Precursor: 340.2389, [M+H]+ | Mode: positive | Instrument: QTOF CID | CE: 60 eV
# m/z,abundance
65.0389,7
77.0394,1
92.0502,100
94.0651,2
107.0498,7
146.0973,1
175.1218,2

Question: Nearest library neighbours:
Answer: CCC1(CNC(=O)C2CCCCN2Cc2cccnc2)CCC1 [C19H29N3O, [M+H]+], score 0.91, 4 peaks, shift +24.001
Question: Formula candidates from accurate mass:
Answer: C21H29N3O (+1.7 ppm), C11H27F2N9O (+2.8 ppm), C13H33N5O3S (+3.6 ppm), C14H26FN9 (+6.2 ppm), C15H34ClN3O3 (+8.1 ppm); 17 CHNOPSFCl formulas within 10 ppm
Question: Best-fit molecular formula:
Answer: C21H29N3O
Question: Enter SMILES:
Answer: CC(CCc1ccc(O)cc1)NC1CCN(Cc2cccnc2)CC1
